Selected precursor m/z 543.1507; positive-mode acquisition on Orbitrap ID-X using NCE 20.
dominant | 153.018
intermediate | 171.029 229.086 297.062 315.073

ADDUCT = [M+H]+
FORMULA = C27H26O12
SMILES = O=C(OCC1OC(Oc2ccc(C=Cc3cc(O)cc(O)c3)cc2)C(O)C(O)C1O)c1cc(O)c(O)c(O)c1
NAME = Resveratrol 4'-(6-galloylglucoside)
